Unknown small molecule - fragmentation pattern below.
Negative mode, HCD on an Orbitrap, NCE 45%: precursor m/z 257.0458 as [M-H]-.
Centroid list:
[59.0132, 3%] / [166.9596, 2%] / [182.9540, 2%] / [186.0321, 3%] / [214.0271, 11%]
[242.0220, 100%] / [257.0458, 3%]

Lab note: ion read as [M-H]-, so M = 257.0458 + 1.0073 = 258.0531 Da.
We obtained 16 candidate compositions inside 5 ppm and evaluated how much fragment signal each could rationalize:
C6H12ClFN4O4 -0.1 ppm, 91%
C10H6F4N4 +0.8 ppm, 82%
C14H10O5 +1.0 ppm, 94%
C12H12F2O2S +1.8 ppm, 94%
Candidate C14H10O5 preferred (+1.0 ppm, RDBE 10); candidates such as C12H12F2O2S achieve the same coverage only with more heteroatom kinds.
Working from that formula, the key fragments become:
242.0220 C13H6O5-, loss of a methyl radical (CH3)
214.0271 C12H6O4-, loss of C2H3O
Fragment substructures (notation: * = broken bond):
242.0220 *Oc1cc(O)c2c(=O)c3cc(O)ccc3oc2c1
Assign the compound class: Organoheterocyclic compounds > Benzopyrans
Taxonomic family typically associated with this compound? Gentianaceae
Top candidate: Gentisin, C14H10O5, SMILES COc1cc(O)c2c(=O)c3cc(O)ccc3oc2c1
